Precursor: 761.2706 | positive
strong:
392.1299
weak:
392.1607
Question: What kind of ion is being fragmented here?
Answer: [2M+Na]+
Question: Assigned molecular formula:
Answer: C19H17F2N5O
Question: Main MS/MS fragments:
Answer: 392.1299 C19H17F2N5NaO+
Question: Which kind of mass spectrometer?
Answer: Bruker timsTOF Pro 2
Question: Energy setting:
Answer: 60 eV
Question: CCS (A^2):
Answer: 264.9
